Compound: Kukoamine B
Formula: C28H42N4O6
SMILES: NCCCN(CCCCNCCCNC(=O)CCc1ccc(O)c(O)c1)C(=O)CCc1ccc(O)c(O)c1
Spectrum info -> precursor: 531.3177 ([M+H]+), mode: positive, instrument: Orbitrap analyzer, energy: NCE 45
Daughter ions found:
BIG PEAKS, over 30%	222.1124 [C12H16NO3+]
MID-SIZE PEAKS, 5 to 30%	165.0544 [C9H9O3+] 293.1861 [C16H25N2O3+]
SMALL PEAKS, up to 5%	112.1117 [C7H14N+] 123.0440 [C7H7O2+] 129.1381 [C7H17N2+]
